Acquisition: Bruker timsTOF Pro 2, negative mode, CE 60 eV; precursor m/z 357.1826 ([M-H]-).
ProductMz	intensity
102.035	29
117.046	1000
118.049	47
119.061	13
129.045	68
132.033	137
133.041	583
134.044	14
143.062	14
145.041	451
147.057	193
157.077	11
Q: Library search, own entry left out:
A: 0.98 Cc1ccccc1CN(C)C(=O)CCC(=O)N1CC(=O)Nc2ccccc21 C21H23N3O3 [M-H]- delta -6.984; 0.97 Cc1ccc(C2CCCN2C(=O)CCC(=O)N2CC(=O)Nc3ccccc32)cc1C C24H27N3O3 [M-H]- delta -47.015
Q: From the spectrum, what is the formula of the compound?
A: C20H26N2O4
Q: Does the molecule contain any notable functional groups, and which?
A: ester, amide, lactam, benzene ring, long alkyl chain
Q: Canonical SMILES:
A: O=C1CN(C(=O)CCC(=O)OC2CCCCCCC2)c2ccccc2N1
Q: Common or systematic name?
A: cyclooctyl 4-oxo-4-(3-oxo-1,2,3,4-tetrahydroquinoxalin-1-yl)butanoate
